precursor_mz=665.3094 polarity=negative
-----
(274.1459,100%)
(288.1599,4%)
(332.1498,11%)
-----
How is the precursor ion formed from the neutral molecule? [2M-H]-. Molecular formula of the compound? C18H23NO5. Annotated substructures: carboxylic acid, amide, benzene ring, pyrrolidine. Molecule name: 2-(3-{1-methyl-8-oxa-2-azaspiro[4.5]decane-2-carbonyl}phenoxy)acetic acid. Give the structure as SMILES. CC1N(C(=O)c2cccc(OCC(=O)O)c2)CCC12CCOCC2. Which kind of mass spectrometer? Bruker timsTOF Pro 2. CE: 60 eV. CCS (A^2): 243.6.
